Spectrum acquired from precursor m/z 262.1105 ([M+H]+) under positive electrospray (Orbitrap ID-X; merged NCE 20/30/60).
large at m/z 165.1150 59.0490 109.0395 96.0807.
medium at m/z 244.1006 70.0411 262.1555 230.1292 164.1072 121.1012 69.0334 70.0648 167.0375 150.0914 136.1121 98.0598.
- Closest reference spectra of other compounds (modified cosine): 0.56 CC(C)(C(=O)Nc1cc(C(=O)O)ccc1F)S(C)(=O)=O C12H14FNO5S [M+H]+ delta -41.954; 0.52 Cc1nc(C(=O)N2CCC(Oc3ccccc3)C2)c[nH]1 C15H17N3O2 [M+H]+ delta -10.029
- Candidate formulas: C11H19NO4S (-1.0 ppm), C9H13F2N5O2 (-1.9 ppm), C12H12FN5O (+2.4 ppm), C10H17FN3O2P (-3.9 ppm), C12H20FNS2 (+4.2 ppm); 8 CHNOPSFCl formulas within 5 ppm
- What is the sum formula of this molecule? C11H19NO4S
- Canonical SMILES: CC(C)(C(=O)N1CC(O)(C2CC2)C1)S(C)(=O)=O
